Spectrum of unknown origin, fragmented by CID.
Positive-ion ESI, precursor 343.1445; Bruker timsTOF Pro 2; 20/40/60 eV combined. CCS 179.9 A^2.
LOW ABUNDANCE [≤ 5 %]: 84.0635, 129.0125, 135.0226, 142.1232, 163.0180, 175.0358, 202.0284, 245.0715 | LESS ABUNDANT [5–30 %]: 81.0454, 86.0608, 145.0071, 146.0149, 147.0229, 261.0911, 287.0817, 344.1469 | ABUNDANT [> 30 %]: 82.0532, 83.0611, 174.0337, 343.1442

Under [M+H]+, neutral M equals 343.1445 - 1.0073 = 342.1372 Da.
formula_candidates=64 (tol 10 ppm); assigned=C14H22N4O4S; error=+3.1 ppm; rdbe=6
Sub-formulas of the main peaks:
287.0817 C10H15N4O4S+, loss of C4H8
261.0911 C10H17N2O4S+, loss of C4H6N2
145.0071 C4H5N2O2S+, loss of C10H18N2O2
86.0608 C4H8NO+, loss of C10H15N3O3S
83.0611 C4H7N2+, loss of C10H16N2O4S
82.0532 C4H6N2+, loss of C10H17N2O4S
81.0454 C4H5N2+, loss of C10H18N2O4S
Fragment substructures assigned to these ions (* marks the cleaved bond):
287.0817 *C1COCCN1C(=O)CNS(=O)(=O)c1cn(C)cn1
261.0911 *S(=O)(=O)NCC(=O)N1CCOCC1CC1CC1
145.0071 *S(=O)(=O)c1cn(C)cn1
86.0608 *C1COCCN1*
Solution: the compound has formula C14H22N4O4S and SMILES C1(CC2COCCN2C(=O)CNS(=O)(=O)c2cn(C)cn2)CC1.
